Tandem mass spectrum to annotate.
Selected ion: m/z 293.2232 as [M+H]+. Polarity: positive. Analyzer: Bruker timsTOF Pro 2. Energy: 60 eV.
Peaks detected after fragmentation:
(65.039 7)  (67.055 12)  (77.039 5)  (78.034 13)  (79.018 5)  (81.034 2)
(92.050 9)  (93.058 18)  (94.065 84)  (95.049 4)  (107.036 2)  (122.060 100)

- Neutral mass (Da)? 292.2151
- Which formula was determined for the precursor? C17H29N2O2+
- Annotate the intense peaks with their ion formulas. 122.060 C7H8NO+; 94.065 C6H8N+; 93.058 C6H7N+; 92.050 C6H6N+; 79.018 C5H3O+; 78.034 C5H4N+; 67.055 C5H7+; 65.039 C5H5+
- Assign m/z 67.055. C5H7+
- The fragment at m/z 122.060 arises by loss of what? C10H21NO
- Molecular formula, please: C17H28N2O2
- Calculate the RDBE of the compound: 5
- Groups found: methoxy, secondary amine, pyridine
- Write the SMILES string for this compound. COCCC1(CNCc2ccc(OC)nc2)CCCCC1
